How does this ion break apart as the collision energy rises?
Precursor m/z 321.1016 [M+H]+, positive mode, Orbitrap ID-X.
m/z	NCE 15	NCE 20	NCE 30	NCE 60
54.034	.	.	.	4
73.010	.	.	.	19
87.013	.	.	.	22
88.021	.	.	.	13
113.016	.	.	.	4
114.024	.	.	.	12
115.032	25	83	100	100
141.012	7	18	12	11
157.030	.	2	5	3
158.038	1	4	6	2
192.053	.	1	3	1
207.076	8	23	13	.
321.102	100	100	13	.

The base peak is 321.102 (C14H17N4O3S+) when the collision energy is low and 115.032 (C4H7N2S+) when it is high.
Formula: C14H16N4O3S. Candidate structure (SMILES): COc1cccc(C=NNC(=O)c2sc(N)nc2C)c1OC.
